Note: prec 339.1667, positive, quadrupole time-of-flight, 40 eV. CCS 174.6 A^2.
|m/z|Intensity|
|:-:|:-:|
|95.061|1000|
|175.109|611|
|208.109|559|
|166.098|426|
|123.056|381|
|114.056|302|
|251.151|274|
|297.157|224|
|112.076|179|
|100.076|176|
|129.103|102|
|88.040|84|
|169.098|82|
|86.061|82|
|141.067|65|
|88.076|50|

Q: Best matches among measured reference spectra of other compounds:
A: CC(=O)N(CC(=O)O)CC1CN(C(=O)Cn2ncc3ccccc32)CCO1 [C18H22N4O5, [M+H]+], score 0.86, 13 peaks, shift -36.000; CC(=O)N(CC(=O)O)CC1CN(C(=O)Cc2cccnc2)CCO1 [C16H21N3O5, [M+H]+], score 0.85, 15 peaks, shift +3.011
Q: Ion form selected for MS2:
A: [M+H]+
Q: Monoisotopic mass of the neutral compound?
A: 338.1590
Q: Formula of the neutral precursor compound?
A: C15H22N4O5
Q: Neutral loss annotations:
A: C2H2O (ketene) to 297.157
Q: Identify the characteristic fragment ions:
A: 100.076 = methylene-morpholinium
Q: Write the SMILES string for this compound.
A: CC(=O)N(CC(=O)O)CC1CN(C(=O)Cn2cc(C)cn2)CCO1
